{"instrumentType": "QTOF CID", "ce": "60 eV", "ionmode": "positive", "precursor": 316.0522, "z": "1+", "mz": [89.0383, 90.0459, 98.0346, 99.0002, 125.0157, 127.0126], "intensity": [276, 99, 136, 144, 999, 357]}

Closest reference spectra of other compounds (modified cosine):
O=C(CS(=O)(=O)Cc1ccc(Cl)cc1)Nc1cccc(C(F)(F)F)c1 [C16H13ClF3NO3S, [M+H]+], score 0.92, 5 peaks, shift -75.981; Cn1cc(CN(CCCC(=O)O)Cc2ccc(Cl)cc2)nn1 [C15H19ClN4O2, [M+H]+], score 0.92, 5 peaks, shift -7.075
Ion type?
[M+H]+
Neutral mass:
315.0444
Formula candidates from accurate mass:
C12H14ClN3O3S (+1.5 ppm), C12H17Cl2F2NS (+7.1 ppm), C11H11FN3O5P (+9.2 ppm); 69 CHNOPSFCl formulas within 10 ppm
Chemical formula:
C12H14ClN3O3S
What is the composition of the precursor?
C12H15ClN3O3S+
Indicative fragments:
125.0157 = chlorobenzyl
Structural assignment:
CCCn1c(O)nnc1S(=O)(=O)Cc1ccc(Cl)cc1
